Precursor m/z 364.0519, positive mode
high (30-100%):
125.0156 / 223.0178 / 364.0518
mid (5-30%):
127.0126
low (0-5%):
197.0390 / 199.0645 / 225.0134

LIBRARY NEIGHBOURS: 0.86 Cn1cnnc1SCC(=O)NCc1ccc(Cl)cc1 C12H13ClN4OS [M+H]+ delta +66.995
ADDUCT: [M+H]+
CANDIDATE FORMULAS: C16H14ClN3O3S (+0.5 ppm), C9H5F4N9O3 (-1.4 ppm), C16H8F3N3O4 (-5.7 ppm); 136 CHNOPSFCl formulas within 10 ppm
FORMULA: C16H14ClN3O3S
SMILES: Cn1c(=O)c2cc(C(=O)NCc3ccccc3Cl)sc2n(C)c1=O
INSTRUMENT: Bruker timsTOF Pro 2
COLLISION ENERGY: 20 eV
CCS: 183.8
